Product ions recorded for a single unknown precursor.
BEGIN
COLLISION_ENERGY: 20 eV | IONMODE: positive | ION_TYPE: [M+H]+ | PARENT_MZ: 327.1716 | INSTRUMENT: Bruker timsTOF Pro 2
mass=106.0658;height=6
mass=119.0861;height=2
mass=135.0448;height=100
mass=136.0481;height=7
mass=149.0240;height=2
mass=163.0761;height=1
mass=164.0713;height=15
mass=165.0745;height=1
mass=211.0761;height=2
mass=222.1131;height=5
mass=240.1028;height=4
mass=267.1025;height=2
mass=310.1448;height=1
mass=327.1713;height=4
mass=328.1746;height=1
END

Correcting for [M+H]+, the parent compound comes out at 327.1716 - 1.0073 = 326.1643 Da.
Neutral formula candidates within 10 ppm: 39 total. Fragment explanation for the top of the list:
C16H23FN2O4 +0.4 ppm, 94%
C12H22N8OS +1.8 ppm, 95%
C19H22N2O3 +3.9 ppm, 94%
C14H23ClN6O +6.6 ppm, 92%
Fragment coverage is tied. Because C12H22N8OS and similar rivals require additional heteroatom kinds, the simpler C19H22N2O3 is chosen (+3.9 ppm; RDBE 10).
Proposed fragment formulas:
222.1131 C12H16NO3+, loss of C7H7N
164.0713 C9H10NO2+, loss of C10H13NO
135.0448 C8H7O2+, loss of C11H16N2O; methylenedioxybenzyl or methoxybenzoyl
106.0658 C7H8N+, loss of C12H15NO3
Output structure O1COc2cc(CN(C)C(=O)C(C)C(N)c3ccccc3)ccc21, formula C19H22N2O3.
